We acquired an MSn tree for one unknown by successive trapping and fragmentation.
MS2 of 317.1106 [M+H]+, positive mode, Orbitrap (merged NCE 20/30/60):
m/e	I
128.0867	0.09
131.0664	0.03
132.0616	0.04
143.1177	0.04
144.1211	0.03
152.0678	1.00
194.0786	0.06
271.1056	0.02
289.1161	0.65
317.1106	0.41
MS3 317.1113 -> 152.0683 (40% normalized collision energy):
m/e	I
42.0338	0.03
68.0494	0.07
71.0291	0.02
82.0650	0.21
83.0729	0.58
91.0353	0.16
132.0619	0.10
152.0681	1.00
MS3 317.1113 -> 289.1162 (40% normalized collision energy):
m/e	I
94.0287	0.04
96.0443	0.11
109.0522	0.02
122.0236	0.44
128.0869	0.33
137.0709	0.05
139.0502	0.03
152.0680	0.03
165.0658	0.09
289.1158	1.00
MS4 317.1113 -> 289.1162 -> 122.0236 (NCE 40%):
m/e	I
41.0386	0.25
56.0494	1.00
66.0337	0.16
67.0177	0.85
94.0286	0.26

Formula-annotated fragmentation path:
C14H16F3N2O3+ -(C8H7NO3)-> C6H9F3N+
C14H16F3N2O3+ -(CO)-> C13H16F3N2O2+ -(C7H12F3N)-> C6H4NO2+
1. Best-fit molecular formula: C14H15F3N2O3
2. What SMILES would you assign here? CC1(C)C(C(F)(F)F)CCN1C(=O)c1ccnc(C(=O)O)c1
